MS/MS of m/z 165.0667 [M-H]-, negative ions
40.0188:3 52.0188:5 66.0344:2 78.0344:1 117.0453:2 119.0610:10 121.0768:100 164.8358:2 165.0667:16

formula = C8H10N2O2
fragments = 121.0768 C7H9N2-, 119.0610 C7H7N2-
smiles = n1[nH]c2c(c1C(=O)O)CCCC2
instrument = Orbitrap ID-X
collision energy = stepped or merged NCE 20/30/60
